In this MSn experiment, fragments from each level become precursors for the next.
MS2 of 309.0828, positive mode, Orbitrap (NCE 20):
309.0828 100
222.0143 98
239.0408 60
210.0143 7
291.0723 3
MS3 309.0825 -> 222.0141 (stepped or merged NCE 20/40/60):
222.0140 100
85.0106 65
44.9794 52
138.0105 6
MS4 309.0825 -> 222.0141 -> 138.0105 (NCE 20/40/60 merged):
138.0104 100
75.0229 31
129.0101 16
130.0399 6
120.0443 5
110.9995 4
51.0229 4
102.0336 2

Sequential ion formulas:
C15H18ClN2OS+ -(C4H9NO)-> C11H9ClNS+
adduct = [M+H]+
formula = C15H17ClN2OS
class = Thiazoles
smiles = CCCC(=O)NCCc1csc(-c2ccc(Cl)cc2)n1
name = Azoramide
